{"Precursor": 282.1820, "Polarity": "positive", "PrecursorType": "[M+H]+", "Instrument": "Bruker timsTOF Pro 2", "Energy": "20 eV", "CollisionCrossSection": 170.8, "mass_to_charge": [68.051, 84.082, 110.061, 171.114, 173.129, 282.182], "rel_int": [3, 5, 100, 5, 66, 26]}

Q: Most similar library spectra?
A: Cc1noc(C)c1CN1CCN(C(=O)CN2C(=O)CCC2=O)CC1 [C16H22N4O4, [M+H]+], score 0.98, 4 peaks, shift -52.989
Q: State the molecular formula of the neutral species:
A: C14H23N3O3
Q: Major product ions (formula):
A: 173.129 C8H17N2O2+, 171.114 C8H15N2O2+, 110.061 C6H8NO+, 84.082 C5H10N+
Q: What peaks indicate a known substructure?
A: 84.082 = tetrahydropyridinium (piperidine type)
Q: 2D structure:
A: C1CCN(Cc2c(C)noc2C)CC1NC(=O)OCC
